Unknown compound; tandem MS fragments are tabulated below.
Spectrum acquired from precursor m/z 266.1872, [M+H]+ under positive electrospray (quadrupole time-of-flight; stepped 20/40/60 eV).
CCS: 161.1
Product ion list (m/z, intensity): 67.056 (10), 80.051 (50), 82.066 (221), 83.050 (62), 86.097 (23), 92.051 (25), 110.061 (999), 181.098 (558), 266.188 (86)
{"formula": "C14H23N3O2", "smiles": "CCNC(=O)NCC(c1ccco1)N1CCCCC1"}
